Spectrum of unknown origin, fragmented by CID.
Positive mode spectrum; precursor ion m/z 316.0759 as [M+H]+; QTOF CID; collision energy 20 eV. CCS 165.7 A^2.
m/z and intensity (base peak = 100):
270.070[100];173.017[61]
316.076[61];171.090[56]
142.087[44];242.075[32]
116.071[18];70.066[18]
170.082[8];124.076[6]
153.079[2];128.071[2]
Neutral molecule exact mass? 315.0674
Ion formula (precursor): C14H16ClFNO4+
Which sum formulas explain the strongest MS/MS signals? 270.070 C13H14ClFNO2+, 173.017 C8H7ClFO+, 171.090 C8H13NO3+
Write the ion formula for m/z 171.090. C8H13NO3+
In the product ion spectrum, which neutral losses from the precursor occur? CH2O2 (formic acid (or H2O + CO)) to 270.070
Diagnostic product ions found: 70.066 = pyrrolinium (proline/pyrrolidine immonium)
Formula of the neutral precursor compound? C14H15ClFNO4
Note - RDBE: 7
Please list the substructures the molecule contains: carboxylic acid; amide; benzene ring; pyrrolidine; aryl fluoride; aryl chloride
Structure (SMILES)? CC(Oc1ccc(F)cc1Cl)C(=O)N1CCCC1C(=O)O
Name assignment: 1-[2-(2-chloro-4-fluorophenoxy)propanoyl]pyrrolidine-2-carboxylic acid
